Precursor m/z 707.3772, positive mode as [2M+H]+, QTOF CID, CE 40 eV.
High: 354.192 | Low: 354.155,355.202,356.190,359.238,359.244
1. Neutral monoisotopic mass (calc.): 353.1852
2. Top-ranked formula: C19H23N5O2
3. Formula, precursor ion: C38H47N10O4+
4. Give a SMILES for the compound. Cc1nccn1Cc1cccc(-c2noc(C3CN(C)CC(C)O3)n2)c1
